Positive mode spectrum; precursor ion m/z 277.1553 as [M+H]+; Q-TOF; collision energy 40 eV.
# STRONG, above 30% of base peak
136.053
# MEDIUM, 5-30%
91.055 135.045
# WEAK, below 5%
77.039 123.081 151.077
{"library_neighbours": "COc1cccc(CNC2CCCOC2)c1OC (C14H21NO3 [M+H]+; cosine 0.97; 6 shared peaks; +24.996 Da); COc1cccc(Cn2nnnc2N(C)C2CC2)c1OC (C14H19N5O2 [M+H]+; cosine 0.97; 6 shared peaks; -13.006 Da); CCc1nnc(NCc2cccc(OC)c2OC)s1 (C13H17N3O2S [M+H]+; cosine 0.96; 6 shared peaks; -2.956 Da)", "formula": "C15H20N2O3", "diagnostic_ions": "91.055 = benzyl/tropylium; 77.039 = phenyl", "smiles": "COc1cccc(CNc2cc(C(C)C)on2)c1OC"}
